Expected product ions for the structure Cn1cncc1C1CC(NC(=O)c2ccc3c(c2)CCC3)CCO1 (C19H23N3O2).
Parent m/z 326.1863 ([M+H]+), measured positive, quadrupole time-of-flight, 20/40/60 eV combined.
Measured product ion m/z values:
strong (>30%): 145.0651 [C10H9O+] 326.1868 [C19H24N3O2+]
medium (5-30%): 83.0494 [C5H7O+] 83.0605 [C4H7N2+] 109.0761 [C6H9N2+] 115.0546 [C9H7+] 117.0704 [C9H9+] 135.0920 [C8H11N2+] 147.0919 [C9H11N2+] 165.1026 [C9H13N2O+]
weak (<5%): 91.0545 [C7H7+] 93.0576 [C6H7N+] 94.0651 [C6H8N+] 95.0608 [C5H7N2+] 96.0675 [C5H8N2+] 106.0652 [C7H8N+] 108.0813 111.0558 [C5H7N2O+] 137.1075 [C8H13N2+]
CCS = 187.9
